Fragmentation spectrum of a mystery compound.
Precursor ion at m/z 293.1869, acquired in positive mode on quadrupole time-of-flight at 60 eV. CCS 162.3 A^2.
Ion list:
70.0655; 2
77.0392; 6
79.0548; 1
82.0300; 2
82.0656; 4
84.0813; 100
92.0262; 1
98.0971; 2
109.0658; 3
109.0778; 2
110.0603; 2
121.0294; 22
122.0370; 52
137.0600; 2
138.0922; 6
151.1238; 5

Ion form [M+H]+; neutral M computed as 293.1869 - 1.0073 = 292.1796.
10 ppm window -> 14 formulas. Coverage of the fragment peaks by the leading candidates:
C9H24N8OS +0.8 ppm, 95%
C16H24N2O3 +3.2 ppm, 99%
C11H25ClN6O +6.1 ppm, 87%
C10H25N6O2P +6.7 ppm, 87%
C9H21FN8O2 +8.5 ppm, 86%
C16H24N2O3 explains the most fragment signal, so it is taken as the formula (+3.2 ppm, 6 rings plus double bonds).
Explaining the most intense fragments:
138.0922 C8H12NO+, loss of C8H13NO2
122.0370 C7H6O2+, loss of C9H19N2O
121.0294 C7H5O2+, loss of C9H20N2O
84.0813 C5H10N+, loss of C11H15NO3; tetrahydropyridinium (piperidine type)
77.0392 C6H5+, loss of C10H20N2O3; phenyl
Which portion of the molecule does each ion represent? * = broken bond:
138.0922 *CCC(=O)N1CCCC(*)C1
122.0370 *Oc1ccccc1OC
121.0294 *Oc1ccccc1OC
77.0392 *c1ccccc1*
The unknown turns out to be 3-(2-methoxyphenoxy)-1-[3-(methylamino)piperidin-1-yl]propan-1-one; its formula is C16H24N2O3 and its SMILES is CNC1CCCN(C(=O)CCOc2ccccc2OC)C1.
